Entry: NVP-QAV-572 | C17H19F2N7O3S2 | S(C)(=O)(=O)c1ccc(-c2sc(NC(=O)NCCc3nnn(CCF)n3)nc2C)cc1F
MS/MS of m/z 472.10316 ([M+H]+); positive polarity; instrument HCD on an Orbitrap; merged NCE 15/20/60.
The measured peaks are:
313.01174,67
234.02609,136
160.09926,1000
115.06663,46
103.06659,127
62.04008,26
